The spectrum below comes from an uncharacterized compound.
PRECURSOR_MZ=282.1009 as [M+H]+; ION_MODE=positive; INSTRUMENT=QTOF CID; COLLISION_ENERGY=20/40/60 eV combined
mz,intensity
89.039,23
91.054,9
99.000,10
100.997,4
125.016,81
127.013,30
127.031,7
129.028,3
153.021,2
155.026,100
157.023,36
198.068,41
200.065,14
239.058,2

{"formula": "C13H16ClN3O2", "smiles": "COc1ccc(Cl)cc1CN(C)Cc1nnc(C)o1", "name": "[(5-chloro-2-methoxyphenyl)methyl](methyl)[(5-methyl-1,3,4-oxadiazol-2-yl)methyl]amine"}
